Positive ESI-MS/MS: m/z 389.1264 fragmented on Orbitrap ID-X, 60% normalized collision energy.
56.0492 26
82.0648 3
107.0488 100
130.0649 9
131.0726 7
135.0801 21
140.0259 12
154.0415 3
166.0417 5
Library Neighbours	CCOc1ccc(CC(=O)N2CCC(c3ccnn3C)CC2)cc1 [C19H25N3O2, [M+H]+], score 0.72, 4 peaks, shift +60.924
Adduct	[M+H]+
Candidate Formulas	C20H21ClN2O4 (+0.4 ppm), C11H22F5N2O5P (+1.2 ppm), C18H25FO4S2 (+3.3 ppm), C14H30ClN2O2PS2 (+4.2 ppm), C18H26ClFN2S2 (-4.8 ppm); 72 CHNOPSFCl formulas within 5 ppm
Formula	C20H21ClN2O4
Fragments	135.0801 C9H11O+; 107.0488 C7H7O+; 56.0492 C3H6N+
Diagnostic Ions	107.0488 = hydroxybenzyl
Smiles	CCOc1ccc(CC(=O)NCC2CN(c3ccc(Cl)cc3)C(=O)O2)cc1
